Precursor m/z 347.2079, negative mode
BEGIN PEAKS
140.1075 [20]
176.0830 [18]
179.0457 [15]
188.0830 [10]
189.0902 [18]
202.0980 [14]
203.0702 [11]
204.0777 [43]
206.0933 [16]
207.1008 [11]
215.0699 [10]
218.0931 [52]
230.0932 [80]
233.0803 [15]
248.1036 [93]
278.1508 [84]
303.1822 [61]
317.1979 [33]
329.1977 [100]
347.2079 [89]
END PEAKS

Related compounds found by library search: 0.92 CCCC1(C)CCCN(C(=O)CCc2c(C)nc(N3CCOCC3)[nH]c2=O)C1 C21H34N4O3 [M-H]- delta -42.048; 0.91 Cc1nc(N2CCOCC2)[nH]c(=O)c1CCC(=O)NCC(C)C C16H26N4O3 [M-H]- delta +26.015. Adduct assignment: [M-H]-. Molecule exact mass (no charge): 348.2161. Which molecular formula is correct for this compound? C18H28N4O3. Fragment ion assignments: 329.1977 C18H25N4O2-; 317.1979 C17H25N4O2-; 303.1822 C16H23N4O2-; 278.1508 C14H20N3O3-; 248.1036 C12H14N3O3-; 230.0932 C12H12N3O2-; 218.0931 C11H12N3O2-; 204.0777 C10H10N3O2-. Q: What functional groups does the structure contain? amide, morpholine, pyrrolidine, pyrimidine. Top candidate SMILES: Cc1nc(N2CCOCC2)[nH]c(=O)c1CCC(=O)N1CCCC1(C)C. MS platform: Bruker timsTOF Pro 2. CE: 40 eV. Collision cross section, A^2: 187.9.
